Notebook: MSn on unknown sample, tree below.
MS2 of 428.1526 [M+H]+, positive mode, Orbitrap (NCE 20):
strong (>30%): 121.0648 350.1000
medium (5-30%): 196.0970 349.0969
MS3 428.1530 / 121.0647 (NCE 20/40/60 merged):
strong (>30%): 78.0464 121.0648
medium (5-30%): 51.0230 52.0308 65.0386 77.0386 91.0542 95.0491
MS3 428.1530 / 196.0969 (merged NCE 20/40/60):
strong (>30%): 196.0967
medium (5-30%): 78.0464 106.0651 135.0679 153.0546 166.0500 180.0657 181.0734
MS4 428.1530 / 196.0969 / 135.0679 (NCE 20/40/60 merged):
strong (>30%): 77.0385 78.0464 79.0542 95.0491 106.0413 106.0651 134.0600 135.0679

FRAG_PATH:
C23H26NO5S+, minus C15H17NO4S gives C8H9O+
C23H26NO5S+, minus C13H12O2S gives C10H14NO3+, minus C2H5O2 gives C8H9NO+
{"formula": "C23H25NO5S", "smiles": "COc1ccc(CN(C(=O)Cc2cccs2)c2cc(OC)c(OC)c(OC)c2)cc1", "name": "VII-31"}
